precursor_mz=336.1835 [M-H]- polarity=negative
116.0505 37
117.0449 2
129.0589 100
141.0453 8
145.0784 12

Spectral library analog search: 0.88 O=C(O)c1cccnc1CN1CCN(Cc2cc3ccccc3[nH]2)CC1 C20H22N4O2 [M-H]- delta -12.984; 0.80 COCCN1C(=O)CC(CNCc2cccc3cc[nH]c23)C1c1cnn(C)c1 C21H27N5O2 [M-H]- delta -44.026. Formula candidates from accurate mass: C19H23N5O (+1.5 ppm), C11H24F5N5O (+2.0 ppm), C11H27N7O3S (+3.5 ppm); 23 CHNOPSFCl formulas within 10 ppm. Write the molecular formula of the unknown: C19H23N5O. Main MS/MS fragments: 145.0784 C9H9N2-, 129.0589 C9H7N-, 116.0505 C8H6N-. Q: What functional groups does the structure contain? lactam; secondary amine; benzene ring; indole; pyrazole. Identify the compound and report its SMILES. c1ccc2cc[nH]c2c1CNCC1CC(=O)N(C)C1c1cnn(C)c1. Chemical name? (4S,5R)-4-({[(1H-indol-7-yl)methyl]amino}methyl)-1-methyl-5-(1-methyl-1H-pyrazol-4-yl)pyrrolidin-2-one. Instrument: Bruker timsTOF Pro 2. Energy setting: 60 eV. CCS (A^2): 178.3.
